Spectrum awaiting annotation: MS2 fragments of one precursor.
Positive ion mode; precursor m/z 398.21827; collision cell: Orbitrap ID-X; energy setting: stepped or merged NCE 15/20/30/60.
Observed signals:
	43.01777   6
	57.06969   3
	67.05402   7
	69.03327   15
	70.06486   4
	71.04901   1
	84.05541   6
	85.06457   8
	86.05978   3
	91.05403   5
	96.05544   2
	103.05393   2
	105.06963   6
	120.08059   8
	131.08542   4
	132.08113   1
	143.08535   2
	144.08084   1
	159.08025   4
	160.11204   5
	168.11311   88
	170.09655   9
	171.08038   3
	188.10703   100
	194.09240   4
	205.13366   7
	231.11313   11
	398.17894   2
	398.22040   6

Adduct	[M+H]+
Fragments	188.10703 C12H14NO+; 168.11311 C8H14N3O+; 69.03327 C4H5O+
Formula	C21H27N5O3
Rdbe	11
Smiles	O=C(Nc1cnn(CC2CCCO2)c1)NC(CN1CCCC1=O)c1ccccc1
